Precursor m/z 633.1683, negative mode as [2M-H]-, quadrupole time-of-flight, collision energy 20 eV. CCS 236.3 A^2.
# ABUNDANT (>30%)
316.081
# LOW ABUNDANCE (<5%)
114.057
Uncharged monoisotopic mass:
317.0875
Based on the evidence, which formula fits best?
C14H14F3NO4
Main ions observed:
316.081 C14H13F3NO4-; 114.057 C5H8NO2-
Proposed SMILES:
O=C(O)C1CCCN1C(=O)Cc1cccc(OC(F)(F)F)c1
